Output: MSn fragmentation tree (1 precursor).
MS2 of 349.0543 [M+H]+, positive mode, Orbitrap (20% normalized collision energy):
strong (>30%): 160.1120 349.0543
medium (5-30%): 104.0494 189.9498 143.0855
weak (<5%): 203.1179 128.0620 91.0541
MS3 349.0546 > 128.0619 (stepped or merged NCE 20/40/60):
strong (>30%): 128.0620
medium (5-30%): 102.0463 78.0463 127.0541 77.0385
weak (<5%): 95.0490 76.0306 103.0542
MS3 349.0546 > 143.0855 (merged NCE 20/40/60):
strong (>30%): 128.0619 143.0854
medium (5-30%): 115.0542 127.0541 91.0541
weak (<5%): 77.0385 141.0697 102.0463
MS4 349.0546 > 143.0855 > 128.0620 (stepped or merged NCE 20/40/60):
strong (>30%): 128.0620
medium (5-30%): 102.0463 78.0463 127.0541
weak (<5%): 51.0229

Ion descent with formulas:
C16H18BrN2O2+ -(C6H10BrN2O2)-> C10H8+
C16H18BrN2O2+ -(C5H7BrN2O2)-> C11H11+ -(CH3)-> C10H8+
Question: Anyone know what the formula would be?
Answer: C16H17BrN2O2
Question: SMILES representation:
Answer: CCCCC(=NNC(=O)c1ccc(Br)o1)c1ccccc1
